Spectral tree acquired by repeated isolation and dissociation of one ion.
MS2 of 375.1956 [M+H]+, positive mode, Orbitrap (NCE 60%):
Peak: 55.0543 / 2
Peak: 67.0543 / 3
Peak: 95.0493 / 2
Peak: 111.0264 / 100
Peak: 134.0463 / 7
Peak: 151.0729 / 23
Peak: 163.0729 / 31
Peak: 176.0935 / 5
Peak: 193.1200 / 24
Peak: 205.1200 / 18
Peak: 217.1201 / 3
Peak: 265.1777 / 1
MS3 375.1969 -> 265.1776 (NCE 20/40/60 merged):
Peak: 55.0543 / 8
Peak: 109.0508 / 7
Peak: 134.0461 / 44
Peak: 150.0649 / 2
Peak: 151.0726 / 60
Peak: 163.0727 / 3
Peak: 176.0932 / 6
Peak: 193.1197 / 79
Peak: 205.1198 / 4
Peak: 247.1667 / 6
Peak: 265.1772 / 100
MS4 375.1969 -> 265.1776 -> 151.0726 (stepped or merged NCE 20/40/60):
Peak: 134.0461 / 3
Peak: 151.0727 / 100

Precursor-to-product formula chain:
C18H27N6OS+ -(C6H6S)-> C12H21N6O+
Formula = C18H26N6OS
Smiles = CCCn1cnc2c(NCc3ccc(C)s3)nc(NC(CC)CO)nc21
Name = GV-58
